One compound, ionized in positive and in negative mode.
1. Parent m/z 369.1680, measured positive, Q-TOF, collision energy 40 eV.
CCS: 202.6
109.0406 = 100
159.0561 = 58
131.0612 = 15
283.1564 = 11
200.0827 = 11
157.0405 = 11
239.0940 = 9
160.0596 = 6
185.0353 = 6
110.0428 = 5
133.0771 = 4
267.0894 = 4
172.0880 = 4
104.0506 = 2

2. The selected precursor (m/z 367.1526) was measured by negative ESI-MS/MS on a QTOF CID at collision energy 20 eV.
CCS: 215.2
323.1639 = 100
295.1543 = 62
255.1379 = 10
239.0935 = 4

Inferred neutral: 368.1607 from 369.1680 as [M+H]+, 368.1599 from 367.1526 as [M-H]-
{"formula": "C18H20N6O3", "fragments": "from the [M+H]+ precursor, 200.0827 C11H10N3O+; 157.0405 C9H5N2O+; 133.0771 C8H9N2+; 131.0612 C8H7N2+; 109.0406 C5H5N2O+", "smiles": "Cc1cc(C(=O)Nc2cccc(-n3cc(C(=O)O)nn3)c2)nn1C(C)(C)C", "name": "1-[3-(1-tert-butyl-5-methyl-1H-pyrazole-3-amido)phenyl]-1H-1,2,3-triazole-4-carboxylic acid"}
